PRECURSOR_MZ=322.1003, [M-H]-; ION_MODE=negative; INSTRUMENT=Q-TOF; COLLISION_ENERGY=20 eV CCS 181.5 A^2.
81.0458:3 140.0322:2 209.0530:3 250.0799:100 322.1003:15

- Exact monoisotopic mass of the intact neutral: 323.1081
- Formula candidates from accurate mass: C11H19F5NO2P (+0.7 ppm), C9H16F2N7O2P (+1.4 ppm), C15H15F2N3O3 (-1.8 ppm), C18H14FN3O2 (+1.8 ppm), C8H18ClN9OS (+10.0 ppm); 53 CHNOPSFCl formulas within 10 ppm
- Provide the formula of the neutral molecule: C15H15F2N3O3
- Which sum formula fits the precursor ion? C15H14F2N3O3-
- Predicted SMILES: Cn1cc(C(=O)N(CCC(=O)O)Cc2ccc(F)c(F)c2)cn1
- What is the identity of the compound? 3-{N-[(3,4-difluorophenyl)methyl]-1-(1-methyl-1H-pyrazol-4-yl)formamido}propanoic acid
